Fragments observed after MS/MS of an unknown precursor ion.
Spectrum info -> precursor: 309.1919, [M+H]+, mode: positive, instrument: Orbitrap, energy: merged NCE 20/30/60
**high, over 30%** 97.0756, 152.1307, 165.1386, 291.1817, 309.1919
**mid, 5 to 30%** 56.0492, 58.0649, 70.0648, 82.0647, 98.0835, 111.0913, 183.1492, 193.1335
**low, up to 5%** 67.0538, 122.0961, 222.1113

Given [M+H]+, one obtains M = 309.1919 - 1.0073 = 308.1846 Da.
Formula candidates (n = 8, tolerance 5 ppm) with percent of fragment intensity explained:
C13H26F2N4S 0.0 ppm, 68%
C15H24N4O3 -0.7 ppm, 100%
C9H25N8O2P +2.6 ppm, 75%
C12H25FN4O4 -4.4 ppm, 78%
The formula C15H24N4O3 best accounts for the observed fragments, at -0.7 ppm and RDBE 6.
Observed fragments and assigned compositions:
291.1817 C15H23N4O2+, loss of water (H2O)
193.1335 C11H17N2O+, loss of C4H8N2O2
183.1492 C10H19N2O+, loss of C5H6N2O2
165.1386 C10H17N2+, loss of C5H8N2O3
152.1307 C9H16N2+, loss of C6H9N2O3
98.0835 C5H10N2+, loss of C10H15N2O3
97.0756 C5H9N2+, loss of C10H16N2O3
82.0647 C5H8N+, loss of C10H17N3O3
70.0648 C4H8N+, loss of C11H17N3O3
Structural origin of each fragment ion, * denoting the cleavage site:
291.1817 *C(CN1CCN(CC(=O)Nc2cc(C)on2)CC1)C1CC1
193.1335 *C(=O)CN1CCN(CC(*)C2CC2)CC1
183.1492 *CN1CCN(CC(O)C2CC2)CC1
165.1386 *CN1CCN(CC(*)C2CC2)CC1
Solution: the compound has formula C15H24N4O3 and SMILES Cc1cc(NC(=O)CN2CCN(CC(O)C3CC3)CC2)no1.
